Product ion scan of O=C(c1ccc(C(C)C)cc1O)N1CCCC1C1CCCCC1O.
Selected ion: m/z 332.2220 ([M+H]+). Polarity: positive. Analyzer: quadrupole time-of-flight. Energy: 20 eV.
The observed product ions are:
strong (>30%): 332.2227 [C20H30NO3+] 314.2121 [C20H28NO2+] 170.1545 [C10H20NO+] 152.1439 [C10H18N+]
medium (5-30%): 163.0758 [C10H11O2+]
weak (<5%): 232.1332 [C14H18NO2+]
CCS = 184.3
